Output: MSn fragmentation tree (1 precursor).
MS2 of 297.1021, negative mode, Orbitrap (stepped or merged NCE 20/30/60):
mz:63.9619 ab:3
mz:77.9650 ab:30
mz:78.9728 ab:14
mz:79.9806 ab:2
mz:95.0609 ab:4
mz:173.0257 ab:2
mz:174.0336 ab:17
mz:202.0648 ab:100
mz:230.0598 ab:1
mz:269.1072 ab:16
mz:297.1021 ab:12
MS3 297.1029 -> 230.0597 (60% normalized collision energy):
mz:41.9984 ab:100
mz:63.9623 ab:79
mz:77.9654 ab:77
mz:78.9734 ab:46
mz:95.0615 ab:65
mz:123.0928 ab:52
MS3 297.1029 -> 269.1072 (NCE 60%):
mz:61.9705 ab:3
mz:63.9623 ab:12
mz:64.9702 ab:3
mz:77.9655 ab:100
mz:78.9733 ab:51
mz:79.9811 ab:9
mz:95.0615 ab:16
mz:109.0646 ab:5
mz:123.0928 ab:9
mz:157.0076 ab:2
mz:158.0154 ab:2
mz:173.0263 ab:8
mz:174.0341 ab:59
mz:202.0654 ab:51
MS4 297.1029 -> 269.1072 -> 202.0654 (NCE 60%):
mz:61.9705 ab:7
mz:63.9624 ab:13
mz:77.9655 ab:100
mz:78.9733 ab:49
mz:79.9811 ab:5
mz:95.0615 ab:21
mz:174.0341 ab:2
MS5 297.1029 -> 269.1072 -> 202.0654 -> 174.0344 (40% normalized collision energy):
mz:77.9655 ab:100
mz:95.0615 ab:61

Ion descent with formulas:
C12H17N4O3S- -(CO)-> C11H17N4O2S- -(C4H5N)-> C7H12N3O2S- -(C2H4)-> C5H8N3O2S-
{"adduct": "[M-H]-", "formula": "C12H18N4O3S", "smiles": "c1(CCNS(=O)(=O)c2c(C)nn(CC)c2C)cnoc1"}
